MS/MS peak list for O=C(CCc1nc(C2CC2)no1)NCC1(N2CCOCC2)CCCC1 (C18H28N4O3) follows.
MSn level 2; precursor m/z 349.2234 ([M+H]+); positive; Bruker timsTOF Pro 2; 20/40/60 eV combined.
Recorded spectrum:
Strong at m/z 88.076 [C4H10NO+]	262.155 [C14H20N3O2+]	349.224 [C18H29N4O3+].
Medium at m/z 79.054 [C6H7+]	81.070 [C6H9+]	83.060 [C4H7N2+]	100.039	137.071 [C7H9N2O+]	165.066 [C8H9N2O2+]	182.092 [C8H12N3O2+].
Weak at m/z 84.045 [C4H6NO+]	98.097 [C6H12N+].
Ion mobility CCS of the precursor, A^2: 178.8
